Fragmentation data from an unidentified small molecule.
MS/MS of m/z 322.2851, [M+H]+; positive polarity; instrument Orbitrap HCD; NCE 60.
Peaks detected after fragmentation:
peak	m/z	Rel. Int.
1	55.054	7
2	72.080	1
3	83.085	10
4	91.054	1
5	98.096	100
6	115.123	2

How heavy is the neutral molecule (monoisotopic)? 321.2780. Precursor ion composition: C19H36N3O+. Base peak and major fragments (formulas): 98.096 C6H12N+, 83.085 C6H11+, 55.054 C4H7+. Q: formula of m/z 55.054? C4H7+. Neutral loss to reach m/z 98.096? C13H24N2O. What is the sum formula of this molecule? C19H35N3O. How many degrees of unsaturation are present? 4. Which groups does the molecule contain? amide; tertiary amine; piperidine; piperazine. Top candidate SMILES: CC1CN(C)CCN1CC1CCN(C(=O)CC2CCCC2)CC1.
